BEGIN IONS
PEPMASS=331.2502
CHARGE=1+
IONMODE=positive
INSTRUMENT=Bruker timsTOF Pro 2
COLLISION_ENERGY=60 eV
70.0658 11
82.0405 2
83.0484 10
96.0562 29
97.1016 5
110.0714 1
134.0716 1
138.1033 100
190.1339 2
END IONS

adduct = [M+H]+
formula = C19H30N4O
smiles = O=C(C1CCCCCC1)N1CCCC1c1nnc2n1CCCCC2
